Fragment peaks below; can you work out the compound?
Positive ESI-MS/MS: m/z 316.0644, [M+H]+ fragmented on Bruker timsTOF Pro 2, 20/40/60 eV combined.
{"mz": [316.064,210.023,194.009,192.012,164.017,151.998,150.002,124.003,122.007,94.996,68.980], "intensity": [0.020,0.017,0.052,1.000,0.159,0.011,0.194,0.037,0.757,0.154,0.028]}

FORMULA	C16H13NO4S
SMILES	O=C(Oc1ccc(OC)cc1)c1nc(-c2cccs2)oc1C
